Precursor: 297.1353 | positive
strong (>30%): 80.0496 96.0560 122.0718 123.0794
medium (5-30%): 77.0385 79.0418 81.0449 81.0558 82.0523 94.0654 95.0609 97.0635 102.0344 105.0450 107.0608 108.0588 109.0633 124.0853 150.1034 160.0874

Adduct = [M+H]+
Formula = C16H16N4O2
Rdbe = 11
Smiles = CC(Oc1ccc(C#N)cc1)C(=O)Nc1cc(C2CC2)n[nH]1
Instrument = Bruker timsTOF Pro 2
Collision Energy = 60 eV
Ccs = 181.9
